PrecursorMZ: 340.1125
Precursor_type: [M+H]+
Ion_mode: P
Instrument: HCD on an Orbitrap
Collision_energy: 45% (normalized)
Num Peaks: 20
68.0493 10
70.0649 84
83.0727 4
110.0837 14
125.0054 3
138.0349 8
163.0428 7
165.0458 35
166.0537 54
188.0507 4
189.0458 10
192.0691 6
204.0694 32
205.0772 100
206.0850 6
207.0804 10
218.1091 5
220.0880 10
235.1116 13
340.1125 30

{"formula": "C15H18FN3O3S", "smiles": "CN(C1CCN(c2nc3ccc(F)cc3o2)C1)S(=O)(=O)C1CC1"}
